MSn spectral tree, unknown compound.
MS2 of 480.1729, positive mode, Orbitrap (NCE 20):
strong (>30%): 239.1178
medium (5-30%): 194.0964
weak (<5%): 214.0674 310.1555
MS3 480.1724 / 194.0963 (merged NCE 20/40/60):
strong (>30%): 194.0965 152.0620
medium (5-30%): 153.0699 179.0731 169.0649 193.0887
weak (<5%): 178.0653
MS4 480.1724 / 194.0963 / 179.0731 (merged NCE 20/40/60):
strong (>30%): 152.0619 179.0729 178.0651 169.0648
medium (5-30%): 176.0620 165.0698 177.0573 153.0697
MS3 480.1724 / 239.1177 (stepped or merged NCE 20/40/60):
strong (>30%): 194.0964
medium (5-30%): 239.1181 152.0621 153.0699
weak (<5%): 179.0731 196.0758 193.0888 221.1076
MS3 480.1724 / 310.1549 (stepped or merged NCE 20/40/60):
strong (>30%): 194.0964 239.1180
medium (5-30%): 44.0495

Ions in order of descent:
C26H24F2N3O4+, minus C12H12F2N2O4 gives C14H12N+, minus CH3 gives C13H9N+
C26H24F2N3O4+, minus C11H9F2NO3 gives C15H15N2O+
C26H24F2N3O4+, minus C8H4F2O2 gives C18H20N3O2+
1. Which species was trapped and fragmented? [M+H]+
2. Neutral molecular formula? C26H23F2N3O4
3. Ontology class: Carboxylic acids and derivatives / Amino acids, peptides, and analogues
4. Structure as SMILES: N(C(=O)C(O)c1cc(F)cc(F)c1)C(C)C(=O)NC1C(=O)N(C)c2ccccc2-c2ccccc21
